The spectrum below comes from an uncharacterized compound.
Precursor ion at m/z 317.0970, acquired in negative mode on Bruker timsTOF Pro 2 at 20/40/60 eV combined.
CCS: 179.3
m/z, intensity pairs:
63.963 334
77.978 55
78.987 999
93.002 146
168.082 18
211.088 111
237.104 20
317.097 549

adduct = [M-H]-
neutral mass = 318.1038
precursor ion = C16H17N2O3S-
fragments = 211.088 C13H11N2O-, 93.002 C2H5O2S-, 78.987 CH3O2S-, 77.978 CH2O2S-, 63.963 O2S-
formula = C16H18N2O3S
groups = amide, benzene ring, pyridine
smiles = CS(=O)(=O)CCNC(=O)c1cc(C2CC2)nc2ccccc12
